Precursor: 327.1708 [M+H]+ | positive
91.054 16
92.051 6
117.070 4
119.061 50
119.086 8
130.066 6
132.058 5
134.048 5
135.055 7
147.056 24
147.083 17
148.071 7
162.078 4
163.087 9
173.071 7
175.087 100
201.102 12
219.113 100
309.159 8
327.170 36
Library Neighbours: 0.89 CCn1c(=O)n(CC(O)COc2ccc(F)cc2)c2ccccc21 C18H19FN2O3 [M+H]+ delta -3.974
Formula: C19H22N2O3
Precursor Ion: C19H23N2O3+
Smiles: CCn1c(=O)n(CC(O)COc2cccc(C)c2)c2ccccc21
Instrument: Bruker timsTOF Pro 2
Collision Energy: 20/40/60 eV combined
Ccs: 178.9
